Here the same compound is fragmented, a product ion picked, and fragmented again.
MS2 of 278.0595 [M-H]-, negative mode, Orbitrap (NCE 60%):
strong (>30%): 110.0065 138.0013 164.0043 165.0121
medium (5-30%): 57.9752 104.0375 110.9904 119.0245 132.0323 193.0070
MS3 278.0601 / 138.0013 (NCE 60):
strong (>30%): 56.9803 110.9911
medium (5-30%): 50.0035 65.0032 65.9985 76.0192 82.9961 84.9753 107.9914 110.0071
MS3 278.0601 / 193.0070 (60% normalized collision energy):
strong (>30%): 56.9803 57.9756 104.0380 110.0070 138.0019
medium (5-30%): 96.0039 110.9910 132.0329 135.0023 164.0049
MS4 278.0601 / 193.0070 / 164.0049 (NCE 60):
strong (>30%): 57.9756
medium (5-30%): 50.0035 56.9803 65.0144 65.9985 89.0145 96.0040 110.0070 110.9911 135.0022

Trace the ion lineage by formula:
C12H12N3O3S-, minus C6H8N2O2 gives C6H4NOS-
C12H12N3O3S-, minus C4H7NO gives C8H5N2O2S-, minus CHO gives C7H4N2OS-
Q: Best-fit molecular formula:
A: C12H13N3O3S
Q: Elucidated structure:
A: CC(C)NC(=O)Nc1nc2cc3c(cc2s1)OCO3
